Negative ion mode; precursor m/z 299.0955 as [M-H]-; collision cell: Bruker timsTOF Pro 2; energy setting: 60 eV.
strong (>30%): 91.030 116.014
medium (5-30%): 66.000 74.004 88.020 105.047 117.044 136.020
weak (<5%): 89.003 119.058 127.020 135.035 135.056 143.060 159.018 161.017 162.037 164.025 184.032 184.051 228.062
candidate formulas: C15H13FN4O2 (+1.7 ppm), C15H21FOS2 (+3.3 ppm), C8H18F2N6S2 (+8.4 ppm); 42 CHNOPSFCl formulas within 10 ppm
formula: C15H13FN4O2
precursor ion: C15H12FN4O2-
groups: amide; benzene ring; pyrimidine; aryl fluoride
smiles: NC(=O)c1ccc(NC(=O)c2ccnc(C3CC3)n2)cc1F
